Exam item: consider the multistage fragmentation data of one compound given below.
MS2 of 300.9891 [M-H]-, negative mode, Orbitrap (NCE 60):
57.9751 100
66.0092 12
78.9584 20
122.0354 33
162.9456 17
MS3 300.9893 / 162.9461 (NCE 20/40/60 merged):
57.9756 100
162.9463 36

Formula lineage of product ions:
C9H9N4O2S3-, minus C6H6N2O2 gives C3H3N2S3-
What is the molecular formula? C9H10N4O2S3. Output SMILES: CSc1nsc(SCC(=O)Nc2cc(C)on2)n1. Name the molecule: Acetamide, N-(5-methyl-3-isoxazolyl)-2-[[3-(methylthio)-1,2,4-thiadiazol-5-yl]thio]-.
